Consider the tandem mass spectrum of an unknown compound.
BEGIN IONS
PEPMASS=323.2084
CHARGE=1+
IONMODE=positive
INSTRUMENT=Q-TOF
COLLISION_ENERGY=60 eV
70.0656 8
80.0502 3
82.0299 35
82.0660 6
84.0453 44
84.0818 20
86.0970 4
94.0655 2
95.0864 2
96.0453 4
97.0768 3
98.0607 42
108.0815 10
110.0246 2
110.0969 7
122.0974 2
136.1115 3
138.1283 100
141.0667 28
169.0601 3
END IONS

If [M+H]+ is correct, the neutral compound is 323.2084 - 1.0073 = 322.2011 Da.
17 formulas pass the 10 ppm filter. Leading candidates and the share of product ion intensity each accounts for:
C9H26N10OS -0.2 ppm, 99%
C16H26N4O3 +2.0 ppm, 99%
C10H27N8O2P +5.2 ppm, 99%
C9H23FN10O2 +6.8 ppm, 99%
Result: C16H26N4O3 (+2.0 ppm, RDBE 6). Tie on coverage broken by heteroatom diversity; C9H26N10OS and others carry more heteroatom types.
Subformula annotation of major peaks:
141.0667 C6H9N2O2+, loss of C10H18N2O
138.1283 C9H16N+, loss of C7H11N3O3
110.0969 C7H12N+, loss of C9H15N3O3
108.0815 C7H10N+, loss of C9H17N3O3
98.0607 C5H8NO+, loss of C11H19N3O2
84.0818 C5H10N+, loss of C11H17N3O3; tetrahydropyridinium (piperidine type)
84.0453 C4H6NO+, loss of C12H21N3O2
82.0299 C4H4NO+, loss of C12H23N3O2
70.0656 C4H8N+, loss of C12H19N3O3
Substructures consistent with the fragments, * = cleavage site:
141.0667 *NC1CCC(=O)N(C)C1=O
138.1283 *C1CC(N2CCCCC2)C1
98.0607 *C(=O)NC1CC(*)C1
84.0818 *N1CCCCC1
Record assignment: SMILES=CN1C(=O)CCC(NC(=O)NC2CC(N3CCCCC3)C2)C1=O; formula=C16H26N4O3
